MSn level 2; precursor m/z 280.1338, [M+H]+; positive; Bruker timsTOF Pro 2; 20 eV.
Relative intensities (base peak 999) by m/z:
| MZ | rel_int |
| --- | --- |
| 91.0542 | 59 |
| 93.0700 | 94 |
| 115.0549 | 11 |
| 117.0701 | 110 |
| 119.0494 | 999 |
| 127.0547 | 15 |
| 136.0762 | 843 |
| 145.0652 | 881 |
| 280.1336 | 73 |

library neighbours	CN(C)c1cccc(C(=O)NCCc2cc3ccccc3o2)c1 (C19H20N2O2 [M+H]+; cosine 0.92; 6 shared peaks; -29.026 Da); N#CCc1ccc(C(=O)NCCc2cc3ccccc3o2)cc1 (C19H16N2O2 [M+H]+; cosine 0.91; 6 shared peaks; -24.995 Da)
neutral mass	279.1259
candidate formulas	C15H18FNO3 (-2.0 ppm), C18H17NO2 (+2.1 ppm), C13H18ClN5 (+5.2 ppm), C10H22ClN5S (-6.9 ppm); 19 CHNOPSFCl formulas within 10 ppm
formula	C18H17NO2
fragments	145.0652 C10H9O+, 136.0762 C8H10NO+, 119.0494 C8H7O+, 117.0701 C9H9+, 93.0700 C7H9+
smiles	Cc1ccccc1C(=O)NCCc1cc2ccccc2o1
